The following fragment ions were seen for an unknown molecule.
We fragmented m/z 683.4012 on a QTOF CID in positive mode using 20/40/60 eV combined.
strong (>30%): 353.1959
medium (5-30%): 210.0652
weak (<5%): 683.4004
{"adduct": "[2M+Na]+", "fragments": "353.1959 C18H26N4NaO2+; 210.0652 C12H8N3O+", "formula": "C18H26N4O2", "smiles": "Cc1ccn2cc(CNC(=O)N3CC(C)(C)OC(C)(C)C3)nc2c1"}
